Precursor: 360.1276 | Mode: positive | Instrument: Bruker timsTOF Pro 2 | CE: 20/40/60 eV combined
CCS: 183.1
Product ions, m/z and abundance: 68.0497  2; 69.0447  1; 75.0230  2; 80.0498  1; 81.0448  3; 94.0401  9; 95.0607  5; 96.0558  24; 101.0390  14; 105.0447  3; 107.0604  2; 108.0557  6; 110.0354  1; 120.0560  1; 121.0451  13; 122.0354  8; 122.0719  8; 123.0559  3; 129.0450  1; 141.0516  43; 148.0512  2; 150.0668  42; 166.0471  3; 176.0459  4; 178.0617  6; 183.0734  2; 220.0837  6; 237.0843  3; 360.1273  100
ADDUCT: [M+H]+
NEUTRAL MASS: 359.1194
PRECURSOR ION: C17H16F2N5O2+
FRAGMENTS: 141.0516 C8H7F2+, 101.0390 C8H5+, 96.0558 C4H6N3+
FORMULA: C17H15F2N5O2
RDBE: 12
GROUPS: lactam, benzene ring, pyrazole, aryl fluoride
SMILES: CC(c1noc(C2CC(=O)N(c3cn[nH]c3)C2)n1)c1c(F)cccc1F
